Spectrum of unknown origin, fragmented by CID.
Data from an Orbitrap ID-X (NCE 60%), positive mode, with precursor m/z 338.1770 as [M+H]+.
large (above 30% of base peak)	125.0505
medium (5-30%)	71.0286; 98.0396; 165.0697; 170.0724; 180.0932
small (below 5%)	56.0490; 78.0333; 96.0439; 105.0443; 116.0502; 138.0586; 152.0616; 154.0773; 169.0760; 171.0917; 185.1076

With [M+H]+ as the ion type, we get M = 338.1770 - 1.0073 = 337.1697.
Neutral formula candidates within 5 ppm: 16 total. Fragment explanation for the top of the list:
C11H24FN7O2S +0.3 ppm, 87%
C12H28N5O2PS -1.2 ppm, 86%
C19H20FN5 -1.6 ppm, 94%
C14H23N7OS +3.7 ppm, 27%
C18H27NO3S -4.3 ppm, 70%
We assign C19H20FN5, which fits the MS/MS peaks best (-1.6 ppm; RDBE = 12).
Here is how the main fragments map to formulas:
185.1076 C12H13N2+, loss of C7H8FN3
180.0932 C9H11FN3+, loss of C10H10N2
125.0505 C6H6FN2+, loss of C13H15N3
56.0490 C3H6N+, loss of C16H15FN4
Fragment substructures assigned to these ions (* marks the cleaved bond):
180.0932 *C1CN(c2ncnc(CC)c2F)C1
125.0505 *c1ncnc(CC)c1F
56.0490 *C1CN(*)C1
Our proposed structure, CCc1ncnc(N2CC(n3c(C4CC4)nc4ccccc43)C2)c1F, matches the formula C19H20FN5.
